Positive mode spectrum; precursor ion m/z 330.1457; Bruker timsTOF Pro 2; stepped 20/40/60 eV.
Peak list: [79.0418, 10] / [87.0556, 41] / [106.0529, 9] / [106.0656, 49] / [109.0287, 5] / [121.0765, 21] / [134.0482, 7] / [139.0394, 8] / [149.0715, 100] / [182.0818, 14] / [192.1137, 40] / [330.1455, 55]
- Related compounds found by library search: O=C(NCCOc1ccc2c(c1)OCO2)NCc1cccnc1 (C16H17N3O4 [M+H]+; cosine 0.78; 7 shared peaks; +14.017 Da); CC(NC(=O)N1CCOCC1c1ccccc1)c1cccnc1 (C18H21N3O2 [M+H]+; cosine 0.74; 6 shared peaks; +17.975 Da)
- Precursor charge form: [M+H]+
- Candidate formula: C17H19N3O4
- Annotate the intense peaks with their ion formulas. 149.0715 C8H9N2O+, 106.0656 C7H8N+, 87.0556 C3H7N2O+
- To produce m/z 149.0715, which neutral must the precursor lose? C9H11NO3
- Which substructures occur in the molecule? urea; benzene ring; pyridine
- Molecular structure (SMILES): CC(NC(=O)NCCOc1ccc2c(c1)OCO2)c1cccnc1
